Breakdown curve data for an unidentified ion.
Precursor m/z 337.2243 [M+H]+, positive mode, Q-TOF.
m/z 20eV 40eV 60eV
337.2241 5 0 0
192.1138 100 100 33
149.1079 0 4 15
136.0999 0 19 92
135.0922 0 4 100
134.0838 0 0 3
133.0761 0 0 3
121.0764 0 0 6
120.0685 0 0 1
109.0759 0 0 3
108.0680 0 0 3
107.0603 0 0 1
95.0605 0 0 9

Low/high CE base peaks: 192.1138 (C10H14N3O+) / 135.0922 (C8H11N2+).
{"formula": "C17H28N4O3", "smiles": "CCOCC1CN(C(=O)NCC2CCCn3cc(C)nc32)CCO1"}
